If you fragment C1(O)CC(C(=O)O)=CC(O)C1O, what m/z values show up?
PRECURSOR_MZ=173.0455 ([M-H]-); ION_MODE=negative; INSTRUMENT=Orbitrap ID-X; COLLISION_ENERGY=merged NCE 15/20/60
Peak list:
- > 30 %: 73.029 [C3H5O2-] 93.034 [C6H5O-] 111.045 [C6H7O2-] 137.024 [C7H5O3-] 155.035 [C7H7O4-] 173.045 [C7H9O5-]
- 5–30 %: 41.003 [C2HO-] 43.019 [C2H3O-] 65.039 [C5H5-] 83.050 [C5H7O-] 99.009 [C4H3O3-] 99.045 [C5H7O2-]
